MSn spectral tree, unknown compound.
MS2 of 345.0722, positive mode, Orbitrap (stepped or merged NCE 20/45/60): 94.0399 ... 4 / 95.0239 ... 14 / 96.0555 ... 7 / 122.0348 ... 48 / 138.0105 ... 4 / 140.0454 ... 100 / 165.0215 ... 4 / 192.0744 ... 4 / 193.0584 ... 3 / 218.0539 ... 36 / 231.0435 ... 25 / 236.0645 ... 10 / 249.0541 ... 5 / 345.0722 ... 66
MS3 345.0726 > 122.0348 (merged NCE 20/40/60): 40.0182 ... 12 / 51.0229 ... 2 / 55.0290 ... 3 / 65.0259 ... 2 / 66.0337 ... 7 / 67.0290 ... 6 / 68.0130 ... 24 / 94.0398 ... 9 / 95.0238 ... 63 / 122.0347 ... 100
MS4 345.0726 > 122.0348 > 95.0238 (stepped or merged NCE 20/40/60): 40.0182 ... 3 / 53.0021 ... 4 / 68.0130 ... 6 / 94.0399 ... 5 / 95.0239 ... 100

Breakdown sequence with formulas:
C14H13ClF3N4O+ -(C9H9ClF3N)-> C5H4N3O+ -(CHN)-> C4H3N2O+
Which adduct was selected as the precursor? [M+H]+. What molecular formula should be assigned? C14H12ClF3N4O. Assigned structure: O=C(Nc1ccc(Cl)cc1)c1cnn2c1NCCC2C(F)(F)F.
